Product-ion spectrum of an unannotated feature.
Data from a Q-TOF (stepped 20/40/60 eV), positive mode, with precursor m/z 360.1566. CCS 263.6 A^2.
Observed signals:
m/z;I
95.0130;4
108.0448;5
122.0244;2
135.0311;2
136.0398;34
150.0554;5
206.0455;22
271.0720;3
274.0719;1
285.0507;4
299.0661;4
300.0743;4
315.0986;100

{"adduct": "[M+H]+", "fragments": "315.0986 C16H15N2O5+, 206.0455 C10H8NO4+, 136.0398 C7H6NO2+", "neutral_losses": "C2H7N (dimethylamine or ethylamine) to 315.0986", "formula": "C18H21N3O5", "smiles": "COc1ccc(C(=O)Nc2cc(OC)c(OC)cc2C(=O)N(C)C)cn1"}
